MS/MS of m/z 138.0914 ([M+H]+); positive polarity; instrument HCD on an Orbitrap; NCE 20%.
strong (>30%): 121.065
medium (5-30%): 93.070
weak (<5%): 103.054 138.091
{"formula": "C8H11NO", "precursor_ion": "C8H12NO+", "class": "Phenethylamines", "smiles": "NCCc1cccc(O)c1", "name": "m-Tyramine"}
